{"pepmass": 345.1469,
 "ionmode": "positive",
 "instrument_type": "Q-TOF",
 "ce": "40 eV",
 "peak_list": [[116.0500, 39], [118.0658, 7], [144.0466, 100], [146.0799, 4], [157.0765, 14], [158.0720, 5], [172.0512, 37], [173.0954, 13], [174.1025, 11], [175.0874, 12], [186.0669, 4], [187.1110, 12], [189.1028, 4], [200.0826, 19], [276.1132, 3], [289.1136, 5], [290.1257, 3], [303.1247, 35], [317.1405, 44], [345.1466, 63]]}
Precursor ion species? [M+H]+
What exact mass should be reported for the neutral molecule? 344.1386
Elemental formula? C19H16N6O
Please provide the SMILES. c1(-c2ncn[nH]2)cccc(C(=O)Nc2cccc(-c3nccn3C)c2)c1
Name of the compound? N-[3-(1-methyl-1H-imidazol-2-yl)phenyl]-3-(1H-1,2,4-triazol-5-yl)benzamide
